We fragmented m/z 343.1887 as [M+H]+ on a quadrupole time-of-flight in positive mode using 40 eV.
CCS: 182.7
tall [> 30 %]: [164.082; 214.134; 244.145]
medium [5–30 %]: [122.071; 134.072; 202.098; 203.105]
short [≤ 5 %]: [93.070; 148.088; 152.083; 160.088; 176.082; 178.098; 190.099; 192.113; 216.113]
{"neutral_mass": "342.1804", "fragments": "244.145 C14H18N3O+; 214.134 C13H16N3+; 164.082 C8H10N3O+", "formula": "C17H22N6O2", "smiles": "Cn1c(C2C(C3CC3)CCN2c2ncc3c(n2)CCOC3)n[nH]c1=O"}
